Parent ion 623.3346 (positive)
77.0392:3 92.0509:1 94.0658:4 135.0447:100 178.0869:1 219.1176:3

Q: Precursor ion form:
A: [2M+H]+
Q: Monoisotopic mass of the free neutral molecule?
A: 311.1634
Q: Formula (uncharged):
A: C18H21N3O2
Q: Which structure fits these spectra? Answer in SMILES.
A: COc1ccccc1C(=O)N1CCN(Cc2cccnc2)CC1
Q: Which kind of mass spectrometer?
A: Bruker timsTOF Pro 2
Q: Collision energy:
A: 60 eV
Q: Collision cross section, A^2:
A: 255.7
